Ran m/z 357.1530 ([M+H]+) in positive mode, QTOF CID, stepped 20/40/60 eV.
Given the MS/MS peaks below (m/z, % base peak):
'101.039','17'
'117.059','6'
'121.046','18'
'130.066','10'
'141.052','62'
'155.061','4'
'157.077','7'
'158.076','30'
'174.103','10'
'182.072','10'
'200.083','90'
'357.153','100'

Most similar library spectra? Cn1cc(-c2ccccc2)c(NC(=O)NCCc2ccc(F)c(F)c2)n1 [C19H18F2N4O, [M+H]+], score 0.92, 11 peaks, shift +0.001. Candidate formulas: C8H21ClF4N8O (-1.6 ppm), C19H18F2N4O (+2.4 ppm), C15H26F2O5S (-3.3 ppm), C19H23F3OS (+10.0 ppm); 76 CHNOPSFCl formulas within 10 ppm. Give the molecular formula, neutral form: C19H18F2N4O. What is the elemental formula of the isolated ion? C19H19F2N4O+. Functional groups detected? urea; benzene ring; pyrazole; aryl fluoride. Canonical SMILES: Cn1cc(-c2ccccc2)c(NC(=O)NCCc2cc(F)cc(F)c2)n1. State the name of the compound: 1-[2-(3,5-difluorophenyl)ethyl]-3-(1-methyl-4-phenyl-1H-pyrazol-3-yl)urea.
